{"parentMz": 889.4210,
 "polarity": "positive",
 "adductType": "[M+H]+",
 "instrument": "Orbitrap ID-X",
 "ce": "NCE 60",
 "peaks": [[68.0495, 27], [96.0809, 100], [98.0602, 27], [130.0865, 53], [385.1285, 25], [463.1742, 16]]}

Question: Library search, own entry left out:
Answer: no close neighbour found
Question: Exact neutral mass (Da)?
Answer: 888.4134
Question: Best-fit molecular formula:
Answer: C49H54F2N8O6
Question: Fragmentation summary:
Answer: 130.0865 C6H12NO2+
Question: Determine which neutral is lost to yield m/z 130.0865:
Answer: C43H43F2N7O4
Question: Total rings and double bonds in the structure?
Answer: 26
Question: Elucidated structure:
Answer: COC(=O)NC(C(=O)N1CC2(CC2)CC1c1ncc(-c2ccc3c(c2)C(F)(F)c2cc(-c4ccc5nc(C6C7CCC(C7)N6C(=O)C(NC(=O)OC)C(C)C)[nH]c5c4)ccc2-3)[nH]1)C(C)C
Question: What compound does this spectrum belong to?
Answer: Ledipasvir
